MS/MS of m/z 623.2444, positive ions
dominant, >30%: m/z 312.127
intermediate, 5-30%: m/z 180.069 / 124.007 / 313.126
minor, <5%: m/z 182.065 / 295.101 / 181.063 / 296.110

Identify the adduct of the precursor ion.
[2M+H]+
Top-ranked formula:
C15H21NO4S
Product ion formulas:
312.127 C15H22NO4S+; 180.069 C6H14NO3S+; 124.007 C2H6NO3S+
Annotated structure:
CC(C)(C)S(=O)(=O)CC(=O)NC1c2ccccc2CC1O
Instrument:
Bruker timsTOF Pro 2
Energy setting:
20 eV
Collision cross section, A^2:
236.4
